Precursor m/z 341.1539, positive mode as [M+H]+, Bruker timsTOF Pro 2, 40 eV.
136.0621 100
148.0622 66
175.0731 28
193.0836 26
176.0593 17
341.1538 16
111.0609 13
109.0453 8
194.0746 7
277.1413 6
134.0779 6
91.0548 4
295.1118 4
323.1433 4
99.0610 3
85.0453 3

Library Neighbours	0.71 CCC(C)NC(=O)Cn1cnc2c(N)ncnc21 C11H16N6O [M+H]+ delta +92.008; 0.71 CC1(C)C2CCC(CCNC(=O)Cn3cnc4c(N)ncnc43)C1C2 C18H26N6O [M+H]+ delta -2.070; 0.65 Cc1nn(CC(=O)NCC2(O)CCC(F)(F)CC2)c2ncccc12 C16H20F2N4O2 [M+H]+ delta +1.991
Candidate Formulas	C14H18F2N6O2 (+2.0 ppm), C14H27ClFN2O2P (-4.8 ppm), C17H25O5P (+7.8 ppm), C15H27F2O2PS (+8.5 ppm); 61 CHNOPSFCl formulas within 10 ppm
Formula	C14H18F2N6O2
Smiles	Nc1ncnc2c1ncn2CC(=O)NC(CCO)C1CC(F)(F)C1
